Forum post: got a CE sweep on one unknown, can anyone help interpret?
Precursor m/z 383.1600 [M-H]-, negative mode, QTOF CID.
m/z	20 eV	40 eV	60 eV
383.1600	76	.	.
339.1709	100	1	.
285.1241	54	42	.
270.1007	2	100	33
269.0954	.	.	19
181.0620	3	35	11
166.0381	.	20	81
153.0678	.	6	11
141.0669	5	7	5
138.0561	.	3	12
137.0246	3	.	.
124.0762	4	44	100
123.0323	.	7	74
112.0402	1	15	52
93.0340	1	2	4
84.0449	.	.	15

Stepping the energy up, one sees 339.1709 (C20H23N2O3-) lose its lead to 124.0762 (C7H10NO-).
- Identify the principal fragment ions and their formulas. 339.1709 C20H23N2O3-, 270.1007 C15H14N2O3-, 153.0678 C7H9N2O2-, 138.0561 C7H8NO2-, 124.0762 C7H10NO-, 123.0323 C6H5NO2-, 112.0402 C5H6NO2-, 84.0449 C4H6NO-
- Based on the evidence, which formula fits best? C21H24N2O5
- Structure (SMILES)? Cc1oc(CN(C)C(=O)C2CC(=O)N(CCc3ccccc3)C2)cc1C(=O)O
